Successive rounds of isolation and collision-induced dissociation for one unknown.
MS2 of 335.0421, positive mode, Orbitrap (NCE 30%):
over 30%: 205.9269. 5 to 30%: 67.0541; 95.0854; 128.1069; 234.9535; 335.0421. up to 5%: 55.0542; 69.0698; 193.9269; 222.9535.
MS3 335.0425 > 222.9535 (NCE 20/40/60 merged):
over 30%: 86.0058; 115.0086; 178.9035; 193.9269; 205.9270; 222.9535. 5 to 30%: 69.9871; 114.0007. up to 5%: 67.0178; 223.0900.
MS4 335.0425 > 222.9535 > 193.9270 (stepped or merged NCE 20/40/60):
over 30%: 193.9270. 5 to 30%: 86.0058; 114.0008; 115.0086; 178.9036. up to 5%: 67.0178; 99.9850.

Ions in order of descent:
C12H20BrN2O2S+ -(C7H12O)-> C5H8BrN2OS+ -(CH3N)-> C4H5BrNOS+
adduct: [M+H]+
formula: C12H19BrN2O2S
smiles: COc1nsc(CNCC(CO)CC2CC2)c1Br
